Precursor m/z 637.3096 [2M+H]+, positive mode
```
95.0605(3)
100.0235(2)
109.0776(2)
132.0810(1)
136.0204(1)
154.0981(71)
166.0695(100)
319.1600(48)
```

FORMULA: C16H22N4OS
GROUPS: amide; imidazole; thiazole
SMILES: C1CCCC1(NC(=O)CCc1cncn1C)c1nc(C)cs1
INSTRUMENT: Bruker timsTOF Pro 2
COLLISION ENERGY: 60 eV
CCS: 244.7
